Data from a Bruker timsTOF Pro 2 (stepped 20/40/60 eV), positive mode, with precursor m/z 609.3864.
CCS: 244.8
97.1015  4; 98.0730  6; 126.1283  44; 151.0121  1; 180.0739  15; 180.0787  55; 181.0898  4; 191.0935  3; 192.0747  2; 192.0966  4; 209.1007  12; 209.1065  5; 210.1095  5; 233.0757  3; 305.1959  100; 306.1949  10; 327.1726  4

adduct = [2M+H]+
formula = C16H24N4O2
fragments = 305.1959 C16H25N4O2+, 180.0787 C8H10N3O2+, 126.1283 C8H16N+
rdbe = 7
smiles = Cc1cc(NC(=O)C2CC(=O)N(C3CCCCCC3)C2)[nH]n1
